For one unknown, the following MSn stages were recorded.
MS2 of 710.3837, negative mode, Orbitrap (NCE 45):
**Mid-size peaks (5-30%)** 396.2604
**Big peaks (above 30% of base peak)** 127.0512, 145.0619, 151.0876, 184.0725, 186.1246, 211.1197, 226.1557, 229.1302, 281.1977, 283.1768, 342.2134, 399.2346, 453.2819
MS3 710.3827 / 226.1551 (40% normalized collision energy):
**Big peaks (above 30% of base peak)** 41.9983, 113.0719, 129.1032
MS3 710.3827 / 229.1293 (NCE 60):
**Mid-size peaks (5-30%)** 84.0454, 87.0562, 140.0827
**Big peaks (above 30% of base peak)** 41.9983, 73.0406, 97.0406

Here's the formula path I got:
C31H52N9O10-, minus C20H32N6O8 gives C11H20N3O2-
Adduct	[M-H]-
Formula	C31H53N9O10
Name	Gplgiagq
Smiles	CCC(C)C(NC(=O)CNC(=O)C(CC(C)C)NC(=O)C1CCCN1C(=O)CN)C(=O)NC(C)C(=O)NCC(=O)NC(CCC(N)=O)C(=O)O
